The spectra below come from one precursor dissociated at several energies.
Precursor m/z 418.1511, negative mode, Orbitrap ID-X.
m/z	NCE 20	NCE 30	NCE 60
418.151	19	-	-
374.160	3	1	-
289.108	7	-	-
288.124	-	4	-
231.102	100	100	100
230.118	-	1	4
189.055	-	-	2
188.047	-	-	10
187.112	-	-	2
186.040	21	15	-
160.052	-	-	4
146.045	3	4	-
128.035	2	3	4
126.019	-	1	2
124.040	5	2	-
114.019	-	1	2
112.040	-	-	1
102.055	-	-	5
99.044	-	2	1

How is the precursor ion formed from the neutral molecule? [M-H]-. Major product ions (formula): 231.102 C14H15O3-, 188.047 C11H8O3-, 186.040 C7H8NO5-. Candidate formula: C21H25NO8. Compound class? Amino acids, peptides, and analogues. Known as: EiM07-16978. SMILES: CCCCc1cc(=O)oc2c(C)c(OCC(=O)NC(CCC(=O)O)C(=O)O)ccc12.
